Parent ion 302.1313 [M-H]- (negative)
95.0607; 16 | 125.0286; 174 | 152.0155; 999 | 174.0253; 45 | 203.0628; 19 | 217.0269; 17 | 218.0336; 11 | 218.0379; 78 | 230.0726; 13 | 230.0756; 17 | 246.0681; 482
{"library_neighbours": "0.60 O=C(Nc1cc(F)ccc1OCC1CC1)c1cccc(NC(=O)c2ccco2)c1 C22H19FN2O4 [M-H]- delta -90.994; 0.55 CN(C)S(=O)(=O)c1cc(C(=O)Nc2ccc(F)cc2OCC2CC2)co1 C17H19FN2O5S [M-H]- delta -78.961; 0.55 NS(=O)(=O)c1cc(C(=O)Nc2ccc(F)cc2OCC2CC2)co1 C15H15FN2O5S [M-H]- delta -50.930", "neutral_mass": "303.1383", "formula": "C16H18FN3O2", "fragments": "246.0681 C12H9FN3O2-, 152.0155 C7H3FNO2-, 125.0286 C6H4FNO-", "smiles": "O(CC1CC1)c1cc(F)ccc1NC(=O)c1cnn(CC)c1", "instrument": "Bruker timsTOF Pro 2", "collision_energy": "40 eV", "ccs": "174.2"}
